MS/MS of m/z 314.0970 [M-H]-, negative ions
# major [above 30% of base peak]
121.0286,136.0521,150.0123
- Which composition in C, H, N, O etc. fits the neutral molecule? C16H17N3O2S
- Functional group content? methoxy; benzene ring; thiophene; pyrimidine
- Tentative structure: COc1ccc(CCNc2ncnc3sccc23)cc1OC
- Substance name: N-[2-(3,4-dimethoxyphenyl)ethyl]thieno[2,3-d]pyrimidin-4-amine
- Which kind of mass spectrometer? Orbitrap ID-X
- Which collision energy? NCE 45%
